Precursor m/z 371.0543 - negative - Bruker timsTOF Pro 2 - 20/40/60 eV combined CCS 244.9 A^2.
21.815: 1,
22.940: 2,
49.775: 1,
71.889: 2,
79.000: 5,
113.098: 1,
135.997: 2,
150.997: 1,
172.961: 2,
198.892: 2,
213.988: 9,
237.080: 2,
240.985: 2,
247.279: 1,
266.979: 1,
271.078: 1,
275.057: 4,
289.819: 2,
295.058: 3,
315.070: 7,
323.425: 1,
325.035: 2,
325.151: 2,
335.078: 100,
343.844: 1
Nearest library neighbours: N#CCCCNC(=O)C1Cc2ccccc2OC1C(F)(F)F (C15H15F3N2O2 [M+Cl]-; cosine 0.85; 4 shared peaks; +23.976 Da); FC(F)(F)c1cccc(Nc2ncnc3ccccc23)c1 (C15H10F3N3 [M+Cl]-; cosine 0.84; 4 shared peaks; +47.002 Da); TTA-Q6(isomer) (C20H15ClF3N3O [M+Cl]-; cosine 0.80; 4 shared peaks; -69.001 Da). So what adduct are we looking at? [M+Cl]-. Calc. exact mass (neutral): 336.0852. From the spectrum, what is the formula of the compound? C14H16ClF3N2O2. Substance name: N-[1-(4-chlorophenyl)-2,2,2-trifluoroethyl]-2-(hydroxymethyl)pyrrolidine-1-carboxamide. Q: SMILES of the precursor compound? O=C(NC(c1ccc(Cl)cc1)C(F)(F)F)N1CCCC1CO.
